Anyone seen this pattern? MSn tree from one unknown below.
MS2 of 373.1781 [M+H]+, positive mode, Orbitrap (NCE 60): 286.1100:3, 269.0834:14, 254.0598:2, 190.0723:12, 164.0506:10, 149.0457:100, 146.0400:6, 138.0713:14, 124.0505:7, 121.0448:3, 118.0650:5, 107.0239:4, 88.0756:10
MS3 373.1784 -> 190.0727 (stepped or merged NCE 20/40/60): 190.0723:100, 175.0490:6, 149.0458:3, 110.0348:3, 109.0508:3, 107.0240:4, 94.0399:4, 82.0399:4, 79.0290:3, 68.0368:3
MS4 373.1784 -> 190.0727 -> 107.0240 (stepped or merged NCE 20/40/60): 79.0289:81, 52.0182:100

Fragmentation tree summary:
C18H22FN6O2+ -(C10H14FNO)-> C8H8N5O+
FORMULA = C18H21FN6O2
SMILES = Cn1ncc2c(=O)[nH]c(NCC(c3ccc(F)cc3)N3CCOCC3)nc21
